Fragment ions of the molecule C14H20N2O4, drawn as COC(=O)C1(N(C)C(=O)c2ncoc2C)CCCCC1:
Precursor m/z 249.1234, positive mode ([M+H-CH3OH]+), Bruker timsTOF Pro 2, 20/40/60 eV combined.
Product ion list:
strong (>30%): 110.0240 [C5H4NO2+] 221.1289 [C12H17N2O2+]
medium (5-30%): 68.0135 [C3H2NO+] 112.1129 [C7H14N+]
weak (<5%): 123.0549 [C6H7N2O+] 249.1237 [C13H17N2O3+]
CCS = 150.8
